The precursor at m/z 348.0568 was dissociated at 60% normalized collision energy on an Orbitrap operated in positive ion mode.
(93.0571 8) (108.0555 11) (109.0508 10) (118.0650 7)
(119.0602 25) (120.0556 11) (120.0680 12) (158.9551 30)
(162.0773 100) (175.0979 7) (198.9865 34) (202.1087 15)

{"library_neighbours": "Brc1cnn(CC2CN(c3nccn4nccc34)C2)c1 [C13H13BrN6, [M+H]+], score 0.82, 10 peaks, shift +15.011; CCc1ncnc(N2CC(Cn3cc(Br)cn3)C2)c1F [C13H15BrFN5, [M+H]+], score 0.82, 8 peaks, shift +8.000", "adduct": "[M+H]+", "formula": "C13H14BrN7", "rdbe": "10", "smiles": "Cc1cc(N2CC(Cn3cc(Br)cn3)C2)n2ncnc2n1"}
